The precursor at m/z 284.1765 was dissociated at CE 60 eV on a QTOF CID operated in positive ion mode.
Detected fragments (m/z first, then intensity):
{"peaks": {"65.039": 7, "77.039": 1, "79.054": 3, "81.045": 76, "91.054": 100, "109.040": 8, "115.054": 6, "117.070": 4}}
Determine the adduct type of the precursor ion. [M+H]+
What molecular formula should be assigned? C17H21N3O
Putative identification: N-[(1-benzylcyclobutyl)methyl]-2-(1H-pyrazol-5-yl)acetamide
Structure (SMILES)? O=C(Cc1ccn[nH]1)NCC1(Cc2ccccc2)CCC1
